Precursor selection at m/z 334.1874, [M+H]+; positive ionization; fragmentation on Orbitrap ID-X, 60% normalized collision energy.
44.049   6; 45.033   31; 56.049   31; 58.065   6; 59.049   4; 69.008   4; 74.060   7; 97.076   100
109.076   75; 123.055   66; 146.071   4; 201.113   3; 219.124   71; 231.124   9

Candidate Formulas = C16H23N5O3 (+0.1 ppm), C13H27ClF3N3O (+1.9 ppm), C11H24ClN9O (+2.7 ppm), C13H24FN5O4 (-3.3 ppm), C11H23F4N5O2 (+4.0 ppm); 13 CHNOPSFCl formulas within 5 ppm
Formula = C16H23N5O3
Fragments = 231.124 C12H15N4O+, 219.124 C11H15N4O+, 123.055 C6H7N2O+, 109.076 C6H9N2+, 97.076 C5H9N2+, 74.060 C3H8NO+, 56.049 C3H6N+, 45.033 C2H5O+
Smiles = CCc1cc(=O)n(CC(=O)NCCOC)c(-n2nc(C)cc2C)n1
